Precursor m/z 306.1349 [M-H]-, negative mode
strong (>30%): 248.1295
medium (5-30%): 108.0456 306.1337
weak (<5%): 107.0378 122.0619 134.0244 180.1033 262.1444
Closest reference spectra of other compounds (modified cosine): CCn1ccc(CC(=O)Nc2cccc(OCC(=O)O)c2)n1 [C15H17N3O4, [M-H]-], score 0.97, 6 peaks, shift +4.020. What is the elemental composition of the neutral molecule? C16H21NO5. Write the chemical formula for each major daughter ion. 262.1444 C15H20NO3-, 248.1295 C14H18NO3-, 108.0456 C6H6NO-. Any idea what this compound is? 2-{3-[2-(oxan-4-yl)propanamido]phenoxy}acetic acid. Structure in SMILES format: c1(NC(=O)C(C)C2CCOCC2)cccc(OCC(=O)O)c1. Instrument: Bruker timsTOF Pro 2. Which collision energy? 20/40/60 eV combined. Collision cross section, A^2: 184.6.
